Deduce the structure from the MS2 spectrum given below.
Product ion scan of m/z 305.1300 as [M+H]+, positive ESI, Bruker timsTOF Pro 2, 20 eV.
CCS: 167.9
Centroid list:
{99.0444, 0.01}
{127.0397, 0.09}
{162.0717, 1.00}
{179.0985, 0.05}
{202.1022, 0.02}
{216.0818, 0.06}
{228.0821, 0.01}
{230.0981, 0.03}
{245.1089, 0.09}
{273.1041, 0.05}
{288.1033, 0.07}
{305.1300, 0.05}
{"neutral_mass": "304.1223", "precursor_ion": "C16H18FN2O3+", "fragments": "288.1033 C16H15FNO3+, 273.1041 C15H14FN2O2+, 245.1089 C14H14FN2O+, 216.0818 C13H11FNO+, 179.0985 C10H12FN2+, 162.0717 C10H9FN+, 127.0397 C6H7O3+", "neutral_losses": "H3N (ammonia) to 288.1033; CH4O (methanol) to 273.1041", "formula": "C16H17FN2O3", "rdbe": "9", "groups": "ester, amide, methoxy, benzene ring, indole, aryl fluoride", "smiles": "COC(=O)C1CC1C(=O)NCCc1c[nH]c2ccc(F)cc12"}
